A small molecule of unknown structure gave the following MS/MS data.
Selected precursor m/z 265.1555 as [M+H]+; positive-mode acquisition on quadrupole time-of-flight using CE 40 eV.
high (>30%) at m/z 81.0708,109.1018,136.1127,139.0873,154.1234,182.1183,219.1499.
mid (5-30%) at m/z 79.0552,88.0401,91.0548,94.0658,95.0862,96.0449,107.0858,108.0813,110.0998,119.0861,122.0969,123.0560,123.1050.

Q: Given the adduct [M+H]+, what is the neutral mass? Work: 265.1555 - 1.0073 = 264.1482 Da.
13 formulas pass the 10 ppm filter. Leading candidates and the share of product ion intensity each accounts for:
C14H20N2O3 +3.1 ppm, 81%
C8H21N6O2P +7.1 ppm, 66%
C7H17FN8O2 +9.0 ppm, 52%
Given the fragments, C14H20N2O3 is the most plausible formula (+3.1 ppm; RDBE 6).
MS2 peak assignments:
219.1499 C13H19N2O+, loss of formic acid (or H2O + CO) (CH2O2)
182.1183 C10H16NO2+, loss of C4H5NO
154.1234 C9H16NO+, loss of C5H5NO2
139.0873 C7H11N2O+, loss of C7H10O2
136.1127 C9H14N+, loss of C5H7NO3
109.1018 C8H13+, loss of C6H8N2O3
88.0401 C3H6NO2+, loss of C11H15NO
81.0708 C6H9+, loss of C8H12N2O3
79.0552 C6H7+, loss of C8H14N2O3
Correct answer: Cc1cc(CN2C(C(=O)O)CC3CCCCC32)no1 with formula C14H20N2O3
